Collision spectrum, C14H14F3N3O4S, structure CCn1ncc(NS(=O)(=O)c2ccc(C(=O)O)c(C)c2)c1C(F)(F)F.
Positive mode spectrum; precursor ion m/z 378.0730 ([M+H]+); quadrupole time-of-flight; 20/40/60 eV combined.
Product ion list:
(378.0737,100)[C14H15F3N3O4S+] (360.0629,15)[C14H13F3N3O3S+] (332.0316,11)[C12H9F3N3O3S+] (202.0778,13) (183.0115,11)[C8H7O3S+] (178.0590,10)[C6H7F3N3+] (164.0434,26)[C5H5F3N3+] (144.0374,10) (135.0445,8)[C8H7O2+] (128.0259,6) (124.0312,17) (118.0416,9)
Collision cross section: 184.0
